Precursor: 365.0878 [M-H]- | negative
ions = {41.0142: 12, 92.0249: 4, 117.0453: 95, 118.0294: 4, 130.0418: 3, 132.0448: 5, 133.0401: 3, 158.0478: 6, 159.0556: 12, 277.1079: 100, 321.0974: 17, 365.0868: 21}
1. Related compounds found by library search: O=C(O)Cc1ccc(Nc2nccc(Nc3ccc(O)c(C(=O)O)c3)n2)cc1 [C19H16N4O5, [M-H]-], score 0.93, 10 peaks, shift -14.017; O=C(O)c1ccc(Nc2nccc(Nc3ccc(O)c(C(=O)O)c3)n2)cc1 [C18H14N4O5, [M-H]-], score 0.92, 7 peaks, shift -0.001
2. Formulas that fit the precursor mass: C8H15ClF4N8O2 (+2.2 ppm), C12H19ClN4O7 (+2.3 ppm), C10H24ClFN4O3S2 (-3.2 ppm), C18H14N4O5 (-3.7 ppm), C14H10F4N8 (-3.8 ppm); 72 CHNOPSFCl formulas within 5 ppm
3. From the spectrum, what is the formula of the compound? C18H14N4O5
4. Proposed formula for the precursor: C18H13N4O5-
5. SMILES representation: c1cnc(Nc2cccc(C(=O)O)c2)nc1Nc1ccc(O)c(C(=O)O)c1
6. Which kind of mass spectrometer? Orbitrap ID-X, MSn scans merged into one pseudo-MS2
7. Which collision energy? NCE 20/30/40/60 merged
